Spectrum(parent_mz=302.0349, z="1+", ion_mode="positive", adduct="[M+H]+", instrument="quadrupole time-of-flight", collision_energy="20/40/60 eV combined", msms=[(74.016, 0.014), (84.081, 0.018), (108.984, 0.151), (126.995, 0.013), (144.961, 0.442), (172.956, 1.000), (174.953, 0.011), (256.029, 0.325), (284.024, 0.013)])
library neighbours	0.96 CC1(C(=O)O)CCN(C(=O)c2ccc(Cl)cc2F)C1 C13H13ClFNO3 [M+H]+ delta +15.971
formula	C13H13Cl2NO3
fragments	256.029 C12H12Cl2NO+, 172.956 C7H3Cl2O+, 144.961 C6H3Cl2+
groups	carboxylic acid, amide, benzene ring, aryl chloride
smiles	O=C(NC1(C(=O)O)CCCC1)c1cccc(Cl)c1Cl
name	1-(2,3-dichlorobenzamido)cyclopentane-1-carboxylic acid
